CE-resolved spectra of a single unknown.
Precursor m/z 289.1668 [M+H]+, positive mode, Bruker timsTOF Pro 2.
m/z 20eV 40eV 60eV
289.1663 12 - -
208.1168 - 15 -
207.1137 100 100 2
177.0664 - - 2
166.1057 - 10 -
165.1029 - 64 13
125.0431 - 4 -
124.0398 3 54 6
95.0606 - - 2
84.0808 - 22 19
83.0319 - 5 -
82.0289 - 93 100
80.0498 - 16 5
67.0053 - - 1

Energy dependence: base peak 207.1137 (C11H15N2O2+) at low CE -> 82.0289 (C4H4NO+) at high CE.
Which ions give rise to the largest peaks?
207.1137 C11H15N2O2+; 165.1029 C9H13N2O+; 124.0398 C6H6NO2+; 84.0808 C5H10N+; 82.0289 C4H4NO+; 80.0498 C5H6N+
Determine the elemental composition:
C15H20N4O2
Write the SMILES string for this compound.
Cc1cnn(CC2CCCN2C(=O)c2c(C)noc2C)c1
Proposed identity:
3,5-dimethyl-4-{2-[(4-methyl-1H-pyrazol-1-yl)methyl]pyrrolidine-1-carbonyl}-1,2-oxazole
